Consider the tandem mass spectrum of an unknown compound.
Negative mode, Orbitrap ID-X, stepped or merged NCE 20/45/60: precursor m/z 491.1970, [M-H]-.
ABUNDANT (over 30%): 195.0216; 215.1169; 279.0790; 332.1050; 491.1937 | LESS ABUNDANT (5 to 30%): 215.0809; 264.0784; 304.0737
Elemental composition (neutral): C23H32N4O6S
Structure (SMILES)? O=C(CN1C(=O)C2CCCCN2c2ccc(S(=O)(=O)N3CCCC3)cc21)NCC1COCCO1
